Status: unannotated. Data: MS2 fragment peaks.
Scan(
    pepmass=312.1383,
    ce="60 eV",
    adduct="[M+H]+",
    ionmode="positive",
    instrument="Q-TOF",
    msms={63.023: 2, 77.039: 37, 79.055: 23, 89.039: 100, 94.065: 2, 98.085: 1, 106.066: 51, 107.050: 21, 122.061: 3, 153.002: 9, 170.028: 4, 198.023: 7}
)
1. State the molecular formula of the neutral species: C14H21N3O3S
2. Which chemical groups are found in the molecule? amide; tertiary amine; sulfonamide; benzene ring; piperazine
3. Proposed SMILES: Cc1ccc(S(N)(=O)=O)cc1C(=O)N1CCN(C)CC1C
